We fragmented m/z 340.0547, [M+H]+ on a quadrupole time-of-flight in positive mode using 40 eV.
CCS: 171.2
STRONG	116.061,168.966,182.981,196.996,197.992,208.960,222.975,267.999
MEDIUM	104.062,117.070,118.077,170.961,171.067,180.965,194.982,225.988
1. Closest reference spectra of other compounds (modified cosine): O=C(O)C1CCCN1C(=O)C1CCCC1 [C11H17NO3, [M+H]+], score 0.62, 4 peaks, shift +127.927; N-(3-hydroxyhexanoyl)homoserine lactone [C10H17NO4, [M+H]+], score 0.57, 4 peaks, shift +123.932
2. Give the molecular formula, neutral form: C15H18BrNO3
3. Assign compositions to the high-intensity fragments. 222.975 C10H8BrO+, 208.960 C9H6BrO+, 197.992 C8H9BrN+, 196.996 C9H10Br+, 168.966 C7H6Br+
4. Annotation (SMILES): CCC(O)CN1C(=O)CC(C)(c2ccc(Br)cc2)C1=O
